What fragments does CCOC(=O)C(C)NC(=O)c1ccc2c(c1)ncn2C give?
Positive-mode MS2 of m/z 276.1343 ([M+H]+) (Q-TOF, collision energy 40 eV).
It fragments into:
131.061 (10, C8H7N2+), 132.069 (31, C8H8N2+), 175.087 (5), 176.083 (11, C9H10N3O+), 202.098 (100, C11H12N3O+), 204.114 (11, C11H14N3O+), 248.104 (8, C12H14N3O3+)
CCS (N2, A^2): 172.9
